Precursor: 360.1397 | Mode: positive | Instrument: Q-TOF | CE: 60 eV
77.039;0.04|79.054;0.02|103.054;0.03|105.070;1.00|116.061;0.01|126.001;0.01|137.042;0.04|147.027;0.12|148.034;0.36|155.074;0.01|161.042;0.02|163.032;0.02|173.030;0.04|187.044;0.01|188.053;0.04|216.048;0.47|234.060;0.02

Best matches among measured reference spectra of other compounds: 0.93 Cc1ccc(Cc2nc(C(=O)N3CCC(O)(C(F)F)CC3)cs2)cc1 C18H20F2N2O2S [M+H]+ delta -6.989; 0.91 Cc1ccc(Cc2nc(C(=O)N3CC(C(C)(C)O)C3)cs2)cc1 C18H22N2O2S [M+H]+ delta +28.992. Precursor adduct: [M+H]+. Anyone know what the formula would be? C18H21N3O3S. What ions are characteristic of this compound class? 77.039 = phenyl. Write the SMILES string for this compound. Cc1ccc(Cc2nc(C(=O)N3CCOC(C)C3C(N)=O)cs2)cc1.
